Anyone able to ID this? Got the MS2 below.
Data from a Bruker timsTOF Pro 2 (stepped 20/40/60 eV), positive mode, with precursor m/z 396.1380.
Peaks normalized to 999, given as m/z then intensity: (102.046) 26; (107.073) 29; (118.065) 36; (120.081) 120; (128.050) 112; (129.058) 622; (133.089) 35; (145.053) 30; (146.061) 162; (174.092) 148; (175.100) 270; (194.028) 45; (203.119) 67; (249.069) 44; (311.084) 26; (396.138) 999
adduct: [M+H]+
formula: C21H21N3O3S
smiles: Cc1cccc(N2CCC(N(C)S(=O)(=O)c3cccc4cnccc34)C2=O)c1
